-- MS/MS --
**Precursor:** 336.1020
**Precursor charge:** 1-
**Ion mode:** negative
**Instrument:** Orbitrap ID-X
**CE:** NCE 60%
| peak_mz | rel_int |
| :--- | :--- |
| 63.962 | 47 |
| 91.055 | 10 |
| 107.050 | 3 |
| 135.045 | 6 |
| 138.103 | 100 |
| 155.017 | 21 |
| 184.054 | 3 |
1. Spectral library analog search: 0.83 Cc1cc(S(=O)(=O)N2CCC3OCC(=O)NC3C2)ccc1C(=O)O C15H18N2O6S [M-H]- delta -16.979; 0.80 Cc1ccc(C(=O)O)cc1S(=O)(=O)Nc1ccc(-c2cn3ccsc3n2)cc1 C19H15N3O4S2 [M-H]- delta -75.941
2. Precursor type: [M-H]-
3. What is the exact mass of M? 337.1096
4. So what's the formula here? C15H19N3O4S
5. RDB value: 8
6. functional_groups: carboxylic acid; sulfonamide; benzene ring; pyrazole
7. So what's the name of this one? 5-[(3-tert-butyl-1H-pyrazol-5-yl)sulfamoyl]-2-methylbenzoic acid
8. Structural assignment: Cc1ccc(S(=O)(=O)Nc2cc(C(C)(C)C)[nH]n2)cc1C(=O)O
